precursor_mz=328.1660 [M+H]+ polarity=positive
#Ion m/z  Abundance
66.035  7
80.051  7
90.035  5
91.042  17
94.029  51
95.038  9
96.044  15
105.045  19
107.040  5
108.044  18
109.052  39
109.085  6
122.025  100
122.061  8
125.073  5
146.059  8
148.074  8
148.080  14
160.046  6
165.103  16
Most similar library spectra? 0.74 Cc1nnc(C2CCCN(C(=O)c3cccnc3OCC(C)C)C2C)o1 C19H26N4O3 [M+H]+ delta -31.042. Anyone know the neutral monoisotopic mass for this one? 327.1583. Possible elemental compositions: C18H21N3O3 (+1.3 ppm), C13H24F3N3OS (-1.5 ppm), C13H27FNO5P (-7.2 ppm), C16H20F3N3O (+8.8 ppm), C13H19F2N7O (-9.8 ppm); 36 CHNOPSFCl formulas within 10 ppm. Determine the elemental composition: C18H21N3O3. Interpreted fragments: 165.103 C9H13N2O+; 122.025 C6H4NO2+; 109.052 C6H7NO+; 108.044 C6H6NO+; 105.045 C6H5N2+; 96.044 C5H6NO+; 94.029 C5H4NO+; 91.042 C6H5N+. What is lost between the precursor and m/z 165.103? C9H9NO2. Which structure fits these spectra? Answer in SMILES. CC(C)Oc1cc(CN(C(=O)c2cccnc2O)C2CC2)ccn1. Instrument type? Bruker timsTOF Pro 2. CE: 60 eV. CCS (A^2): 175.7.
